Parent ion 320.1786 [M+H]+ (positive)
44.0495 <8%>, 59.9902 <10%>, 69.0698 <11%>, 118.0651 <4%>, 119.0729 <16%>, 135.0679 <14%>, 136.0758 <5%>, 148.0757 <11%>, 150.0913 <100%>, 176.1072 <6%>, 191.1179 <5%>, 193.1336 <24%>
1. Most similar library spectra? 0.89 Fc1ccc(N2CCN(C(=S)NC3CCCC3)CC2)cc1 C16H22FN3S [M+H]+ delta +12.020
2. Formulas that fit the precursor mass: C17H25N3OS (-1.6 ppm), C14H23F2N3O3 (+1.8 ppm), C12H25F4N3S (+2.5 ppm), C9H24ClF2N7O (+4.5 ppm); 10 CHNOPSFCl formulas within 5 ppm
3. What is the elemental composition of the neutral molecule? C17H25N3OS
4. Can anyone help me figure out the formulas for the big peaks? 193.1336 C11H17N2O+; 150.0913 C9H12NO+; 148.0757 C9H10NO+; 135.0679 C8H9NO+; 119.0729 C8H9N+; 69.0698 C5H9+; 59.9902 CH2NS+; 44.0495 C2H6N+
5. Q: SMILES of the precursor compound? c1ccc(OC)cc1N1CCN(C(=S)NC2CCCC2)CC1
6. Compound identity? N-cyclopentyl-4-(3-methoxyphenyl)piperazine-1-carbothioamide
7. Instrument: Orbitrap ID-X
8. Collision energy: 60% (normalized)
